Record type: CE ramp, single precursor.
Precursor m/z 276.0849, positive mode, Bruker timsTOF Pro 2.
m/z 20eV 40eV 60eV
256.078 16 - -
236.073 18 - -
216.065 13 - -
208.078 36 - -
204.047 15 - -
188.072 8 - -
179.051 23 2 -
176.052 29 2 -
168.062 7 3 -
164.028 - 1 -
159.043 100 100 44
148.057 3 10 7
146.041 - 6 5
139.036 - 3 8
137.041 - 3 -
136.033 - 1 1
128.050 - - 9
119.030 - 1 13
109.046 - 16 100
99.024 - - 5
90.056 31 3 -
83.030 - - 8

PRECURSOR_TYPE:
[M+H]+
MolecularFormula:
C12H12F3NO3
Please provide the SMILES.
COC(=O)CNC(=O)Cc1ccccc1C(F)(F)F
Which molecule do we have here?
methyl 2-{2-[2-(trifluoromethyl)phenyl]acetamido}acetate
